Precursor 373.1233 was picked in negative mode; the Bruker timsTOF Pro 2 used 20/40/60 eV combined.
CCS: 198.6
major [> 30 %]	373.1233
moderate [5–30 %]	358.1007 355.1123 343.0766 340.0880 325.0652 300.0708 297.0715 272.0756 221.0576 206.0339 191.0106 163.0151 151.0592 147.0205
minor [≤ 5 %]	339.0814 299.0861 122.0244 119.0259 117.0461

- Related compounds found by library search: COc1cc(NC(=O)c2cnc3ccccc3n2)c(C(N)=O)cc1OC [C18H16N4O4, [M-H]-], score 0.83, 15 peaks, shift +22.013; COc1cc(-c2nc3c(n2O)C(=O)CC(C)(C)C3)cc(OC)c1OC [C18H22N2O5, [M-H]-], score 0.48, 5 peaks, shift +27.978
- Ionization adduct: [M-H]-
- Candidate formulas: C19H22N2O4S (+1.5 ppm), C11H18N8O7 (+2.0 ppm), C15H29F2O2PS2 (-2.4 ppm), C12H19FN8O3S (+5.6 ppm); 115 CHNOPSFCl formulas within 10 ppm
- Formula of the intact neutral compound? C19H22N2O4S
- Formula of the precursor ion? C19H21N2O4S-
- What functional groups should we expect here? amide, methoxy, benzene ring, thiophene
- Which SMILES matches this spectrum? c1(OC)cc(NC(=O)c2cc3c(s2)CCCCC3)c(C(N)=O)cc1OC
